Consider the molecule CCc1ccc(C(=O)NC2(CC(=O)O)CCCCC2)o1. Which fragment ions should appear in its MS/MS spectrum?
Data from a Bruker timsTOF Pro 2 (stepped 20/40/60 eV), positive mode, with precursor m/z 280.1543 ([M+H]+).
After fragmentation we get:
Abundant (30-100%) at m/z 123.045, 140.071.
Less abundant (5-30%) at m/z 81.070, 95.086, 123.081, 220.134, 262.145.
Low abundance (0-5%) at m/z 79.055, 97.065, 280.155.
